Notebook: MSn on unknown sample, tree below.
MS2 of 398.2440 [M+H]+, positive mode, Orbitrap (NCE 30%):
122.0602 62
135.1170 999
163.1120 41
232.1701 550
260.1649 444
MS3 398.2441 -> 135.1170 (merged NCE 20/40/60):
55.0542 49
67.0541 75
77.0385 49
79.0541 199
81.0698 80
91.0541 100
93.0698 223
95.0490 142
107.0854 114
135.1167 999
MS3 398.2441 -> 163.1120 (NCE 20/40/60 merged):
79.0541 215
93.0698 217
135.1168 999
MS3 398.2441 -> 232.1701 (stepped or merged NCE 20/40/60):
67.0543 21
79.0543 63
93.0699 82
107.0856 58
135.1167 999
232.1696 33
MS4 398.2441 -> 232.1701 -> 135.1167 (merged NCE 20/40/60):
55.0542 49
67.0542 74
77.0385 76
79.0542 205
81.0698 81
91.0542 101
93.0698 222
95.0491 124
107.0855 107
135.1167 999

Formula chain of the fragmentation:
C23H32N3O3+ -(C13H17N3O3)-> C10H15+
C23H32N3O3+ -(C12H17N3O2)-> C11H15O+
C23H32N3O3+ -(C8H10N2O2)-> C15H22NO+ -(C5H7NO)-> C10H15+
1. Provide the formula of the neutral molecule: C23H31N3O3
2. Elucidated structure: COc1ccc(CNC(=O)C2CCCN2C(=O)C23CC4CC(CC(C4)C2)C3)cn1
